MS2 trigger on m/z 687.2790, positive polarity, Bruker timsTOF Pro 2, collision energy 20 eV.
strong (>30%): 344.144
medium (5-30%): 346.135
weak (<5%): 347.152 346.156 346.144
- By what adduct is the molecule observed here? [2M+H]+
- Elemental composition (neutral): C18H21N3O2S
- Molecular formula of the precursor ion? C36H43N6O4S2+
